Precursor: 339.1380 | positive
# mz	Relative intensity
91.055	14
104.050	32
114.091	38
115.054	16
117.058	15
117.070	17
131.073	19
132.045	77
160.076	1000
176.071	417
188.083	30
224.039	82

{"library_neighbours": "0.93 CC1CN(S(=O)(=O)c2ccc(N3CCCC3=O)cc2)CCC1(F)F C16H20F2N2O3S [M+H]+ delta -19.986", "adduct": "[M+H]+", "formula": "C16H22N2O4S", "fragments": "224.039 C10H10NO3S+, 160.076 C10H10NO+, 132.045 C8H6NO+", "smiles": "CC1CN(S(=O)(=O)c2ccc(N3CCCC3=O)cc2)CC1CO", "name": "1-(4-{[(3S,4S)-3-(hydroxymethyl)-4-methylpyrrolidin-1-yl]sulfonyl}phenyl)pyrrolidin-2-one", "instrument": "Bruker timsTOF Pro 2", "collision_energy": "40 eV", "ccs": "179.5"}
